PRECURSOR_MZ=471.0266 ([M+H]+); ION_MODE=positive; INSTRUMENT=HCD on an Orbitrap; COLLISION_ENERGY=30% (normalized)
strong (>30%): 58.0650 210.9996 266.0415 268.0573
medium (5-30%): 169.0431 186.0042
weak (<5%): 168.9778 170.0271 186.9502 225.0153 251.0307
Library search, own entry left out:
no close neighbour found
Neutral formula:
C16H19BrN6O2S2
Fragment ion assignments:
266.0415 C11H12N3OS2+, 210.9996 C8H7N2OS2+, 58.0650 C3H8N+
From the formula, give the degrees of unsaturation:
10
Compound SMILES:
c1(C(N)=O)c(NC(=S)NC(=O)c2c(Br)cnn2C)sc2c1CCN(CC)C2
